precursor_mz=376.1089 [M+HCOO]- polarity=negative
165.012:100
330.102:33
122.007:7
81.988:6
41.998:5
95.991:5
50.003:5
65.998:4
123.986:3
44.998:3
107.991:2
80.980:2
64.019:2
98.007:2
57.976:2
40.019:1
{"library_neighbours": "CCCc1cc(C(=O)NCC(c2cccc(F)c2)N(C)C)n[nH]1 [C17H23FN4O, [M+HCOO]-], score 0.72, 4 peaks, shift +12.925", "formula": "C15H17N5O2S", "fragments": "330.102 C15H16N5O2S-, 165.012 C7H5N2OS-, 50.003 C3N-, 41.998 CNO-", "diagnostic_ions": "41.998 = cyanate", "smiles": "CCn1nccc1C(=O)NCCn1c(C)nc2sccc2c1=O", "instrument": "Orbitrap ID-X, MSn scans merged into one pseudo-MS2", "collision_energy": "stepped or merged NCE 15/20/40/60"}
